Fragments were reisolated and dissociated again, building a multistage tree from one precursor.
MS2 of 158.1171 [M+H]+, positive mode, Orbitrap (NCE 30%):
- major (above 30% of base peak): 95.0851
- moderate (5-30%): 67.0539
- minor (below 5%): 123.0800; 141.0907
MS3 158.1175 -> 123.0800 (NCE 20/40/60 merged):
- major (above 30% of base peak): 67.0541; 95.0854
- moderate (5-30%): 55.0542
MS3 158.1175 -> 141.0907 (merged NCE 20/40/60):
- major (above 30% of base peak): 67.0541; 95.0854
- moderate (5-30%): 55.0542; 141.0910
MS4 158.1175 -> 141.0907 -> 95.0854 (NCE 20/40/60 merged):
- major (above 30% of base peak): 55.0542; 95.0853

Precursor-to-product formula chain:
C8H16NO2+ -(H5NO)-> C8H11O+
C8H16NO2+ -(H3N)-> C8H13O2+ -(CH2O2)-> C7H11+
Formula: C8H15NO2
Class: Organic acids and derivatives > Carboxylic acids and derivatives > Amino acids, peptides, and analogues
Name: tranexamic acid
Smiles: NCC1CCC(C(=O)O)CC1
